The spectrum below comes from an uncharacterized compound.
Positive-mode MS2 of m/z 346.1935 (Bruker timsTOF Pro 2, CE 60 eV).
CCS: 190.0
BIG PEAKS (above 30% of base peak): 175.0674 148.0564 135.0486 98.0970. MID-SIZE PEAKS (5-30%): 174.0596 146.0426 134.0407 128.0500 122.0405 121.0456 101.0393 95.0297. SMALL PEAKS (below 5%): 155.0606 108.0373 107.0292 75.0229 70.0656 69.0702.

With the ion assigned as [M+H]+, the free molecule has mass 346.1935 - 1.0073 = 345.1862.
Neutral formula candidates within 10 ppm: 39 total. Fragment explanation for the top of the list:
C19H24FN3O2 +2.8 ppm, 98%
C12H21F2N9O +7.3 ppm, 70%
C14H22F3N7 -7.7 ppm, 69%
C14H27N5O3S +8.0 ppm, 87%
Only C19H24FN3O2 explains m/z 95.0297, assigning it to C6H4F+; C14H27N5O3S does not.
C19H24FN3O2 is favoured by the fragmentation data (+2.8 ppm; RDBE 9).
MS2 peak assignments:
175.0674 C10H8FN2+, loss of C9H17NO2
174.0596 C10H7FN2+, loss of C9H18NO2
155.0606 C10H7N2+, loss of C9H18FNO2
146.0426 C9H5FN+, loss of C10H20N2O2
128.0500 C9H6N+, loss of C10H19FN2O2
98.0970 C6H12N+, loss of C13H13FN2O2
95.0297 C6H4F+, loss of C13H21N3O2
75.0229 C6H3+, loss of C13H22FN3O2
69.0702 C5H9+, loss of C14H16FN3O2
Matched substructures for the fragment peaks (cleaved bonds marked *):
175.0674 *Cc1ccn(-c2ccc(F)cc2)n1
174.0596 *Cc1ccn(-c2ccc(F)cc2)n1
155.0606 *Cc1ccn(-c2ccc(*)cc2)n1
98.0970 *CC1CCN(*)CC1
Matched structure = 1-[4-(ethoxymethyl)piperidin-1-yl]-2-[1-(4-fluorophenyl)-1H-pyrazol-3-yl]ethan-1-one, C19H24FN3O2, CCOCC1CCN(C(=O)Cc2ccn(-c3ccc(F)cc3)n2)CC1
